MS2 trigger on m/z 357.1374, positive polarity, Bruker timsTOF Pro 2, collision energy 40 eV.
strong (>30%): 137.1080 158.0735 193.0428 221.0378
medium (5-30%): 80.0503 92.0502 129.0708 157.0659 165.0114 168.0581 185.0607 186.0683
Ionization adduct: [M+H]+. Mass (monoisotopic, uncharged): 356.1292. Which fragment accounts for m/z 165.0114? C9H6ClO+. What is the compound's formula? C20H21ClN2O2. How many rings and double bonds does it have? 11. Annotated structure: CCN(Cc1ccccn1)C(=O)C1CC12CCOc1ccc(Cl)cc12.
